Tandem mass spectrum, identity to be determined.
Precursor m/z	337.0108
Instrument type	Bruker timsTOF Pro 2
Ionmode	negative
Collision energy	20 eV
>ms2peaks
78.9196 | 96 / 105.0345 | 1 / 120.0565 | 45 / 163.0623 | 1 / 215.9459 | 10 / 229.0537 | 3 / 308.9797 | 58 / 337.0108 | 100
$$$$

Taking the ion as [M-H]-, the neutral mass is 337.0108 + 1.0073 = 338.0181 Da.
Allowing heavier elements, C13H12BrFN4O fits at +0.7 ppm (RDBE 9).
Main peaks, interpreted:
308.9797 C11H7BrFN4O-, loss of ethylene (C2H4)
120.0565 C6H6N3-, loss of C7H5BrFNO
78.9196 Br-, loss of C13H11FN4O; bromide
The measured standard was 2-bromo-4-fluoro-N-[1-(4H-1,2,4-triazol-3-yl)cyclobutyl]benzamide (C13H12BrFN4O), SMILES O=C(NC1(c2nnc[nH]2)CCC1)c1ccc(F)cc1Br.
